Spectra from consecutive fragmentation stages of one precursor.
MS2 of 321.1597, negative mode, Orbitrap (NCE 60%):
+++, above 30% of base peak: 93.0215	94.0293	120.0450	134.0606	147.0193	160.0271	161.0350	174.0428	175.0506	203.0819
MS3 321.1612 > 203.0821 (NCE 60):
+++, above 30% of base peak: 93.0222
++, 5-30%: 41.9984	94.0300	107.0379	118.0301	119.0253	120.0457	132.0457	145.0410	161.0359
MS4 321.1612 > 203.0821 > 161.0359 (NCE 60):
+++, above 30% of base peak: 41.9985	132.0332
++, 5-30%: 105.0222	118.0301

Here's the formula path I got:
C20H21N2O2- -(C9H10)-> C11H11N2O2- -(C3H6)-> C8H5N2O2-
- Ionized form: [M-H]-
- What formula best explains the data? C20H22N2O2
- What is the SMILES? c1ncc(C(=O)N(C2CC2)C2CC(c3ccccc3C)C2)cc1O
- Substance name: N-cyclopropyl-5-hydroxy-N-[3-(2-methylphenyl)cyclobutyl]pyridine-3-carboxamide
